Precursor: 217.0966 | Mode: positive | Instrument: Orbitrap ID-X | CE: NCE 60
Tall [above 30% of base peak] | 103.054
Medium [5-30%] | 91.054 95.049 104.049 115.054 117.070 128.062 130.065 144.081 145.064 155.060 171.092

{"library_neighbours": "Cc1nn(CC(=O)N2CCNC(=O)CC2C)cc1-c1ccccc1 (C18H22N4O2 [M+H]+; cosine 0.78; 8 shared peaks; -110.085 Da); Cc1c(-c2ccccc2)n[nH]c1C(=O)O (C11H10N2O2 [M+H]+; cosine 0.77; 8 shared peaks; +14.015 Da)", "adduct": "[M+H]+", "formula": "C12H12N2O2", "precursor_ion": "C12H13N2O2+", "fragments": "171.092 C11H11N2+, 155.060 C10H7N2+", "groups": "carboxylic acid; benzene ring; pyrazole", "name": "2-(3-methyl-4-phenyl-1H-pyrazol-1-yl)acetic acid", "smiles": "Cc1nn(CC(=O)O)cc1-c1ccccc1"}
